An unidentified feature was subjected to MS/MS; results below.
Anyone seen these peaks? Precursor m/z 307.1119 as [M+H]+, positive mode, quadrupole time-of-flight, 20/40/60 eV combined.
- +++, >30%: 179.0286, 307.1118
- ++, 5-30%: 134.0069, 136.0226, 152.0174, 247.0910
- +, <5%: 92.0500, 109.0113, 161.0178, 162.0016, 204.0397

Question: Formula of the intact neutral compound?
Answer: C15H18N2O3S
Question: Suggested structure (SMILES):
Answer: CC(C)C(C)(CC(=O)O)NC(=O)c1cnc2ccsc2c1
